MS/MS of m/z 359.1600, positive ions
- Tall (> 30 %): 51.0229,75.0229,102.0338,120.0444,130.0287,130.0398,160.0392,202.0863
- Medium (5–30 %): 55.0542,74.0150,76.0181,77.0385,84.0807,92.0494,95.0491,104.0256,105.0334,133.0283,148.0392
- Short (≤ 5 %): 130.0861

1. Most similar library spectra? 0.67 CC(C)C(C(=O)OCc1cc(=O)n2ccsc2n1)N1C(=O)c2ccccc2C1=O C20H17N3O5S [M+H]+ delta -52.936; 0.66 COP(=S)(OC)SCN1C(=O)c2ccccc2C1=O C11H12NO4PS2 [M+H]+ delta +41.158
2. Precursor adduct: [M+H]+
3. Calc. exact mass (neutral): 358.1529
4. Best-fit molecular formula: C19H22N2O5
5. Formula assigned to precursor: C19H23N2O5+
6. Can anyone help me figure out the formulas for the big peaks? 202.0863 C12H12NO2+, 160.0392 C9H6NO2+, 130.0287 C8H4NO+, 120.0444 C7H6NO+, 75.0229 C6H3+
7. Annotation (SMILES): C(C)(C)C(C(=O)N1CCC(C)(C(=O)O)C1)N1C(=O)c2ccccc2C1=O
8. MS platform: Orbitrap ID-X, MSn scans merged into one pseudo-MS2
9. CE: merged NCE 20/30/40/60
